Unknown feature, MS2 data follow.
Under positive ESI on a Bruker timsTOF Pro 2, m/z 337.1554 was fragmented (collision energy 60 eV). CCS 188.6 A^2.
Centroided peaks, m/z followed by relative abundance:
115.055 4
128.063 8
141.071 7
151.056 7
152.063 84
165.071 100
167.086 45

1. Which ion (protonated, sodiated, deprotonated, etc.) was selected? [M+H]+
2. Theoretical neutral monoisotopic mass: 336.1474
3. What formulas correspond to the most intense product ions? 167.086 C13H11+, 165.071 C13H9+, 152.063 C12H8+
4. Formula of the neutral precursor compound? C20H20N2O3
5. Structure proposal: CN(Cc1cccc(-c2ccccc2)c1)C(=O)CC1CC(=O)NC1=O
